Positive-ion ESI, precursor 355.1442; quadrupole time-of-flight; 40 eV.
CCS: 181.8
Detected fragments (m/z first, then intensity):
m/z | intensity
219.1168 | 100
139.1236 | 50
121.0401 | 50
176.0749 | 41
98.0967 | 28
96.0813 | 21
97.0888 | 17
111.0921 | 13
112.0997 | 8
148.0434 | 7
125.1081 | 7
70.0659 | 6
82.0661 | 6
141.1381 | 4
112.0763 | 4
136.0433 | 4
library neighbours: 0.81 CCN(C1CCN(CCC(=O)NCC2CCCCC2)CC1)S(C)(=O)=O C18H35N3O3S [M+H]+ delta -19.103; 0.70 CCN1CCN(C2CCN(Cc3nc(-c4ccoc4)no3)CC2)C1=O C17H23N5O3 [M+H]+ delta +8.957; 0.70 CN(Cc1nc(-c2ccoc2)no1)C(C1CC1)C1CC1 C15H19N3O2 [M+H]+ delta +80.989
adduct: [M+H]+
neutral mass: 354.1362
candidate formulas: C12H23FN4O5S (-1.1 ppm), C16H18N8S (-1.7 ppm), C15H22N4O4S (+2.1 ppm), C15H25ClF2N2OS (+7.1 ppm), C11H24FN6O2PS (-9.6 ppm); 76 CHNOPSFCl formulas within 10 ppm
formula: C15H22N4O4S
fragments: 219.1168 C9H19N2O2S+; 176.0749 C7H14NO2S+; 148.0434 C5H10NO2S+; 139.1236 C8H15N2+; 121.0401 C6H5N2O+; 98.0967 C6H12N+; 97.0888 C6H11N+; 96.0813 C6H10N+
smiles: CCN(C1CCN(Cc2nc(-c3ccco3)no2)CC1)S(C)(=O)=O
